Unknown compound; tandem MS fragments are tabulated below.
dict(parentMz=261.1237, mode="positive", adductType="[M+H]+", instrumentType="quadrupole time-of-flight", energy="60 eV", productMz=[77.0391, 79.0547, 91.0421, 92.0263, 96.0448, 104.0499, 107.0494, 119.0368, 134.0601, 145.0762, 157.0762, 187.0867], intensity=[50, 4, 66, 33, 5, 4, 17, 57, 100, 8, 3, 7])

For [M+H]+ the neutral molecule weighs 261.1237 - 1.0073 = 260.1164.
We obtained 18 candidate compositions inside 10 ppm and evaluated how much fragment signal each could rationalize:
C14H16N2O3 +1.3 ppm, 100%
C7H16N8OS -1.4 ppm, 66%
C8H17N6O2P +5.2 ppm, 100%
C7H13FN8O2 +7.2 ppm, 100%
Candidate C14H16N2O3 preferred (+1.3 ppm, RDBE 8); candidates such as C8H17N6O2P achieve the same coverage only with more heteroatom kinds.
Identify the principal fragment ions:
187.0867 C11H11N2O+, loss of C3H6O2
157.0762 C10H9N2+, loss of C4H8O3
145.0762 C9H9N2+, loss of C5H8O3
107.0494 C7H7O+, loss of C7H10N2O2
92.0263 C6H4O+, loss of C8H13N2O2
79.0547 C6H7+, loss of C8H10N2O3
77.0391 C6H5+, loss of C8H12N2O3; phenyl
What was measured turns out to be COCCc1cc(=O)[nH]c(-c2cccc(OC)c2)n1, i.e. C14H16N2O3.
